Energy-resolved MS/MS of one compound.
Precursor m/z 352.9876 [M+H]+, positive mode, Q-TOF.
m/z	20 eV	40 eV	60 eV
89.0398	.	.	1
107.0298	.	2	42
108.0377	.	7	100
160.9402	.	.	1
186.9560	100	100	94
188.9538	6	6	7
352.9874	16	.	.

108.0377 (C7H5F+) becomes the base peak at high energy, while 186.9560 (C7H5BrF+) holds that role at low energy.
{"fragments": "186.9560 C7H5BrF+; 108.0377 C7H5F+; 107.0298 C7H4F+", "formula": "C13H10BrFN4S", "smiles": "Cn1ncc2c(SCc3ccc(F)c(Br)c3)ncnc21"}
